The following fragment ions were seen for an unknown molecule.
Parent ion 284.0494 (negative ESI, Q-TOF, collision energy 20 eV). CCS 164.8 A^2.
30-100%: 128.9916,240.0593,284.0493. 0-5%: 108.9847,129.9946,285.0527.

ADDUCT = [M-H]-
NEUTRAL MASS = 285.0568
PRECURSOR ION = C13H12ClFNO3-
FRAGMENTS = 240.0593 C12H12ClFNO-; 128.9916 C6H3ClF-; 108.9847 C6H2Cl-
NEUTRAL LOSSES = CO2 (carbon dioxide) to 240.0593
FORMULA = C13H13ClFNO3
RDBE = 7
GROUPS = carboxylic acid; amide; benzene ring; pyrrolidine; aryl fluoride; aryl chloride
NAME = 1-(4-chloro-2-fluorobenzoyl)-3-methylpyrrolidine-3-carboxylic acid
SMILES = CC1(C(=O)O)CCN(C(=O)c2ccc(Cl)cc2F)C1
